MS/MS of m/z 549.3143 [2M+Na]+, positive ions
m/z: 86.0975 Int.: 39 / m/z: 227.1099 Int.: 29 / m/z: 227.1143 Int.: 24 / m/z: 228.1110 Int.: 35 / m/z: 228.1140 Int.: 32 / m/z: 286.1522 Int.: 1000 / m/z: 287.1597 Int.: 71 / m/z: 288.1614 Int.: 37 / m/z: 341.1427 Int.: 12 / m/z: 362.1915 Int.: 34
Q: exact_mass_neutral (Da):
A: 263.1634
Q: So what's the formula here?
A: C14H21N3O2
Q: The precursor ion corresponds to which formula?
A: C28H42N6NaO4+
Q: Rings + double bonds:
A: 6
Q: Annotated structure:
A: Cc1cccc(CN2CCCC(O)(CC(N)=O)C2)n1
Q: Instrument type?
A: Bruker timsTOF Pro 2
Q: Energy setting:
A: 20/40/60 eV combined
Q: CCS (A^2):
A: 218.0
